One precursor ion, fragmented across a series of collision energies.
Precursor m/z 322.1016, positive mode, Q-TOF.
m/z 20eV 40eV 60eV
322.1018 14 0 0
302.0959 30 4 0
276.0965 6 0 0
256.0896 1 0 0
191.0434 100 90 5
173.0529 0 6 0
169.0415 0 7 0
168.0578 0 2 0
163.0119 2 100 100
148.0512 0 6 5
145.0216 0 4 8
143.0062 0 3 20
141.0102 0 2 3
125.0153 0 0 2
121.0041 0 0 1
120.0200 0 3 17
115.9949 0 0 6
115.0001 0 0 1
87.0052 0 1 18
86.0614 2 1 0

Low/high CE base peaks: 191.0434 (C7H6F3N2O+) / 163.0119 (C5H2F3N2O+).
Precursor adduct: [M+H]+. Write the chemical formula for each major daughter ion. 302.0959 C12H14F2N3O4+; 191.0434 C7H6F3N2O+; 163.0119 C5H2F3N2O+. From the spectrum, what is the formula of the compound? C12H14F3N3O4. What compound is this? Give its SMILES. CCn1ncc(C(=O)N2CCOC(C(=O)O)C2)c1C(F)(F)F.
